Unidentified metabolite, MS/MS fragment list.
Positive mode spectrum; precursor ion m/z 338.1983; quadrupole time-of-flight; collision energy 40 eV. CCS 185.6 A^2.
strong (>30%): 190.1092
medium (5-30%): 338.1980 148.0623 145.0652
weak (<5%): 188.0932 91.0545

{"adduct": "[M+H]+", "neutral_mass": "337.1903", "fragments": "190.1092 C9H12N5+; 148.0623 C6H6N5+; 91.0545 C7H7+", "formula": "C19H23N5O", "smiles": "c12ncn(CC(O)CCc3ccccc3)c1ncnc2N1CCCC1", "name": "4-phenyl-1-[6-(pyrrolidin-1-yl)-9H-purin-9-yl]butan-2-ol"}
